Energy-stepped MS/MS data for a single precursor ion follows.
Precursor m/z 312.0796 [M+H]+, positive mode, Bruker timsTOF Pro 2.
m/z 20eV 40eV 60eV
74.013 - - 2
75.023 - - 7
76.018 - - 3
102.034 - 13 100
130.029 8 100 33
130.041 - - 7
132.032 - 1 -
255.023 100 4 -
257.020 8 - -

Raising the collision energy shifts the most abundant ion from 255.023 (C13H7N2O2S+) to 102.034 (C7H4N+).
{"fragments": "255.023 C13H7N2O2S+, 130.029 C8H4NO+, 102.034 C7H4N+", "formula": "C16H13N3O2S", "smiles": "N#Cc1cccc(C(=O)Nc2sccc2C(=O)NC2CC2)c1"}
